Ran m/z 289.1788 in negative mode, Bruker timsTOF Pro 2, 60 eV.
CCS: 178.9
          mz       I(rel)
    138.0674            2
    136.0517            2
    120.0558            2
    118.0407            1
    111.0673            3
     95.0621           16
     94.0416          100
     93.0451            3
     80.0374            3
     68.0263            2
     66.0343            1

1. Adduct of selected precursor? [M-H]-
2. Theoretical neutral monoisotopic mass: 290.1855
3. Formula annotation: C14H22N6O
4. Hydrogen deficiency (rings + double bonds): 7
5. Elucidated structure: CCc1c(C(=O)NC(C)c2nc[nH]n2)cnn1C(C)(C)C
